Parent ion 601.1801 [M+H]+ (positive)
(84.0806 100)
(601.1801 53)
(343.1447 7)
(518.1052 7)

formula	C31H29ClN6O3S
class	Pyrimidines and pyrimidine derivatives
name	Kira8
smiles	Cc1ccc2c(NS(=O)(=O)c3ccccc3Cl)cccc2c1Oc1ncccc1-c1ccnc(NC2CCCNC2)n1
instrument	Orbitrap ID-X
collision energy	20% (normalized)
